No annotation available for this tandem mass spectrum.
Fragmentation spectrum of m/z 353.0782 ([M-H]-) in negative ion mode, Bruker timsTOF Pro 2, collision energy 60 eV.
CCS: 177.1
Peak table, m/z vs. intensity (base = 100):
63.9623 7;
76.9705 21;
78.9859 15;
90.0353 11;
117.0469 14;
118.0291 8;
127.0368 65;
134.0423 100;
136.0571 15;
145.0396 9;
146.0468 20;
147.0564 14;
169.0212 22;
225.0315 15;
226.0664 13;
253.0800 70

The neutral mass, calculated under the [M-H]- assumption, is 353.0782 + 1.0073 = 354.0855 Da.
Elemental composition C16H16F2N2O3S (+1.4 ppm, RDBE 9), picked from 126 formulas within 10 ppm.
Identify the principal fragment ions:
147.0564 C8H7N2O-, loss of C8H8F2O2S
145.0396 C8H5N2O-, loss of C8H10F2O2S
136.0571 C8H7FN-, loss of C8H8FNO3S
127.0368 C7H5F2-, loss of C9H10N2O3S
118.0291 C7H4NO-, loss of C9H11F2NO2S
90.0353 C6H4N-, loss of C10H11F2NO3S
78.9859 CH3O2S-, loss of C15H12F2N2O
76.9705 CHO2S-, loss of C15H14F2N2O
63.9623 O2S-, loss of C16H15F2N2O
Hit: N-[2-(2,6-difluorophenyl)ethyl]-3-methanesulfonamidobenzamide, C16H16F2N2O3S, CS(=O)(=O)Nc1cccc(C(=O)NCCc2c(F)cccc2F)c1
